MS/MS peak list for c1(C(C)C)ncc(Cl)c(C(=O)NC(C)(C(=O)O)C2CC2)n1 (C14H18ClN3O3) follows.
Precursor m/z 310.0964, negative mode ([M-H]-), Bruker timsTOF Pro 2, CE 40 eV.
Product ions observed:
m/z        intensidad asignación
230.131    0.13       C13H16N3O-
215.105    0.38
214.098    0.38       C12H12N3O-
189.089    0.10
169.054    1.00
163.089    0.09
161.073    0.03
155.039    0.10       C7H8ClN2-
135.093    0.07
133.079    0.12
110.061    0.28       C6H8NO-
